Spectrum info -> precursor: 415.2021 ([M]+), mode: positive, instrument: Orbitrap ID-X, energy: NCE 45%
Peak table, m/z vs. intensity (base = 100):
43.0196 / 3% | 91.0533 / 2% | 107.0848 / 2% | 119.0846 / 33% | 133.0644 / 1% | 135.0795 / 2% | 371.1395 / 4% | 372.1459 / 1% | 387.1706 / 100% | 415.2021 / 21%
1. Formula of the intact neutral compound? C26H27N2O3+
2. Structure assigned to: tetramethylrhodamine ethyl ester(1+)
3. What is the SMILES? CCOC(=O)c1ccccc1-c1c2ccc(=[N+](C)C)cc-2oc2cc(N(C)C)ccc12
